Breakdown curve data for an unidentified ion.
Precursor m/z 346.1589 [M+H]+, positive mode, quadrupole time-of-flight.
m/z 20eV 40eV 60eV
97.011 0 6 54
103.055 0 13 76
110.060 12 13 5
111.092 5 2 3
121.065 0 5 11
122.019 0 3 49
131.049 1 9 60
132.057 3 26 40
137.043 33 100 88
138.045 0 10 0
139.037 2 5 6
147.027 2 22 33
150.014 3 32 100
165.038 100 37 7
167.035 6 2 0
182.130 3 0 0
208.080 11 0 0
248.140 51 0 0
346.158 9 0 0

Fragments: 248.140 C13H18N3O2+; 208.080 C11H14NOS+; 165.038 C9H9OS+; 147.027 C9H7S+; 137.043 C8H9S+; 132.057 C7H6N3+; 122.019 C7H6S+; 110.060 C6H8NO+
Formula: C18H23N3O2S
Smiles: Cc1ccc(C2CC2C(=O)NC(C)c2nc(C3CCCC3)no2)s1
